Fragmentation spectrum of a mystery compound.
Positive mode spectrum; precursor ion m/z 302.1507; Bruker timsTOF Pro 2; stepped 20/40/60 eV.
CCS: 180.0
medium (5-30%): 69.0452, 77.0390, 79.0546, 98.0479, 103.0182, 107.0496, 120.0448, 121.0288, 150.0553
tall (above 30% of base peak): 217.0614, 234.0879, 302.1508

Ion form [M+H]+; neutral M computed as 302.1507 - 1.0073 = 301.1434.
Of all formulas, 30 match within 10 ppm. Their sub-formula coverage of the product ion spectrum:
C9H19N9OS +0.3 ppm, 91%
C16H19N3O3 +2.6 ppm, 100%
C14H21F2N3S +3.3 ppm, 60%
C11H20ClN7O +5.4 ppm, 65%
C10H20N7O2P +6.0 ppm, 56%
C16H19N3O3 was retained as the molecular formula: +2.6 ppm, RDBE 9, best fragment agreement.
Top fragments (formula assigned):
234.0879 C11H12N3O3+, loss of C5H8
217.0614 C11H9N2O3+, loss of C5H11N
107.0496 C7H7O+, loss of C9H13N3O2
103.0182 C7H3O+, loss of C9H17N3O2
98.0479 C4H6N2O+, loss of C12H14NO2
77.0390 C6H5+, loss of C10H15N3O3; phenyl
69.0452 C3H5N2+, loss of C13H15NO3
Substructures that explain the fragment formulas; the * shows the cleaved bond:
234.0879 *NC(=O)c1ccc(OCc2nc(C)no2)cc1
217.0614 *C(=O)c1ccc(OCc2nc(C)no2)cc1
107.0496 *COc1ccc(*)cc1
103.0182 *C(=O)c1ccc(*)cc1
What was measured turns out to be Cc1noc(COc2ccc(C(=O)NC3CCCC3)cc2)n1, i.e. C16H19N3O3.
